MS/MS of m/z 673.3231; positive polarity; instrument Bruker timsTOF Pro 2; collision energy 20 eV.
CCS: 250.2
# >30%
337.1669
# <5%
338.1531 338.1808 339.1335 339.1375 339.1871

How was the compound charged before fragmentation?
[2M+H]+
Based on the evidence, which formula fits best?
C19H20N4O2
